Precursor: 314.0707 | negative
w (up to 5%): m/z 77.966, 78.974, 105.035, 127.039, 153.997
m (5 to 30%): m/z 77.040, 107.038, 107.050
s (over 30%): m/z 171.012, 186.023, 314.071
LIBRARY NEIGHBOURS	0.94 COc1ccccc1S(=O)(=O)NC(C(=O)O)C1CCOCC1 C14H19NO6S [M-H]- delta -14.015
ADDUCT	[M-H]-
NEUTRAL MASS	315.0777
CANDIDATE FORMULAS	C13H17NO6S (+1.0 ppm), C7H16ClFN7O2P (+1.3 ppm), C14H10FN5O3 (+3.8 ppm), C10H14F4N3O2P (+6.3 ppm); 56 CHNOPSFCl formulas within 10 ppm
FORMULA	C13H17NO6S
SMILES	COc1ccccc1S(=O)(=O)NC1(C(=O)O)CCOCC1
INSTRUMENT	Bruker timsTOF Pro 2
COLLISION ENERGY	20/40/60 eV combined
CCS	165.0
